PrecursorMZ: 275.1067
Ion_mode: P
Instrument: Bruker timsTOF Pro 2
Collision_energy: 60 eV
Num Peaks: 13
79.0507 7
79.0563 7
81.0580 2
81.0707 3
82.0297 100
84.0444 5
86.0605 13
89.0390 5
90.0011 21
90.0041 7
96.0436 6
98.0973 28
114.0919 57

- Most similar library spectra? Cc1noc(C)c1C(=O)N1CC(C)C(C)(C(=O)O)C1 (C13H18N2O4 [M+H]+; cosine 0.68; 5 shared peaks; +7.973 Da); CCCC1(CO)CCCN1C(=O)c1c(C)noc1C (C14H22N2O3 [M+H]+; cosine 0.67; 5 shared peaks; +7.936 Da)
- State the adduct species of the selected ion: [M+H]+
- What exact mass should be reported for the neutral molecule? 274.0987
- What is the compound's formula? C11H18N2O4S
- What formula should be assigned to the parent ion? C11H19N2O4S+
- Identify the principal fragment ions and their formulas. 114.0919 C6H12NO+, 98.0973 C6H12N+, 82.0297 C4H4NO+
- What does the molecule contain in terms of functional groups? sulfonamide, morpholine
- Assigned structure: CC(C)C1CN(S(=O)(=O)Cc2ccon2)CCO1
